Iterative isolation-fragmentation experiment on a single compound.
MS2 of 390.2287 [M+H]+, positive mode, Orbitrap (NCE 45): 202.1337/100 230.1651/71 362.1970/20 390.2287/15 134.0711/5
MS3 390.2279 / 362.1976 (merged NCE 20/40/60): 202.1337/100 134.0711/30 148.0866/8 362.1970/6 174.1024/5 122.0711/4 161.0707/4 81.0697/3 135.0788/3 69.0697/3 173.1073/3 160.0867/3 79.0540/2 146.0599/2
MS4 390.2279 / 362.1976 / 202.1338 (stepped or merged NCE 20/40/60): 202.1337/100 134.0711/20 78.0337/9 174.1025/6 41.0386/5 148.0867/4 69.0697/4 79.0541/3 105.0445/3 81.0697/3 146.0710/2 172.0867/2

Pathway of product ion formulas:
C23H28N5O+, minus C2H4 gives C21H24N5O+, minus C9H8N2O gives C12H16N3+
Which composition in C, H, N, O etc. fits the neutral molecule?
C23H27N5O
Molecular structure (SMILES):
Cc1nc2ccccc2c(=O)n1CC1CCN(c2cc(C3CCC3)ncn2)CC1
